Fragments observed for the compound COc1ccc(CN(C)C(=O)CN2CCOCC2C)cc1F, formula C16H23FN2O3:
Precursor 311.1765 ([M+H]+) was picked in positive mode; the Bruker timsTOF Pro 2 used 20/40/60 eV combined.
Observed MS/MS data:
# high [> 30 %]
114.0916, 139.0557, 311.1768
# mid [5–30 %]
77.0391, 105.0338
# low [≤ 5 %]
96.0373, 171.1132, 109.0451
CCS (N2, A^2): 174.5
